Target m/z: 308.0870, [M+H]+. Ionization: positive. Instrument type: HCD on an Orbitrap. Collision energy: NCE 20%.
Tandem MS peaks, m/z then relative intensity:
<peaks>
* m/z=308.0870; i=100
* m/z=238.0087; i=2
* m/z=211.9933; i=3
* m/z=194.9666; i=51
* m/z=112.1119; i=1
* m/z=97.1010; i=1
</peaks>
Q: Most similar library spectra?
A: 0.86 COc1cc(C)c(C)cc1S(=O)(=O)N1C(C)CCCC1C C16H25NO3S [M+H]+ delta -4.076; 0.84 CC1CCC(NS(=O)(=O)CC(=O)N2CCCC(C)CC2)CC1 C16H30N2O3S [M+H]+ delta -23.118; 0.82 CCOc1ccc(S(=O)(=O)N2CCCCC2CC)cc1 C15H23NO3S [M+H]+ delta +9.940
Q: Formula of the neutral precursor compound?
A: C16H18ClNOS
Q: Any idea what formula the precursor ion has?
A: C16H19ClNOS+
Q: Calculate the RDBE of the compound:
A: 8
Q: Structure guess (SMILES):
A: CC1CCCC(C)N1C(=O)c1sc2ccccc2c1Cl
